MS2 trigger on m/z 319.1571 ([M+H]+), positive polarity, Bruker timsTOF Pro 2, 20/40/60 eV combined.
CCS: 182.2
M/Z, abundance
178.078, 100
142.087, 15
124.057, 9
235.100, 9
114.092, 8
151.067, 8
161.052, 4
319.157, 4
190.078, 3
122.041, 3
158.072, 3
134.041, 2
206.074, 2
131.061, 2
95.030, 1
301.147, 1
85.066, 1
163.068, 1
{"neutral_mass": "318.1492", "precursor_ion": "C16H20FN4O2+", "fragments": "235.100 C11H12FN4O+, 190.078 C10H9FN3+, 178.078 C9H9FN3+, 161.052 C9H6FN2+, 142.087 C7H12NO2+, 114.092 C6H12NO+", "formula": "C16H19FN4O2", "rdbe": "9", "groups": "amide, benzene ring, pyrazole, aryl fluoride", "smiles": "CC(C)(C)C(=O)NCC(=O)Nc1cnn(-c2ccccc2F)c1"}
